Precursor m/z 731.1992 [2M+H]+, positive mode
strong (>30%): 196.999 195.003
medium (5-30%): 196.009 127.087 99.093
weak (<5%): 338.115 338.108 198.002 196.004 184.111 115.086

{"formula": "C17H20ClN3O2S", "fragments": "195.003 C10H8ClS+, 127.087 C6H11N2O+, 99.093 C5H11N2+", "smiles": "Cc1c(CNC(=O)CN2CCN(C)C(=O)C2)sc2ccc(Cl)cc12", "name": "N-[(5-chloro-3-methyl-1-benzothiophen-2-yl)methyl]-2-(4-methyl-3-oxopiperazin-1-yl)acetamide", "instrument": "Bruker timsTOF Pro 2", "collision_energy": "60 eV", "ccs": "249.6"}
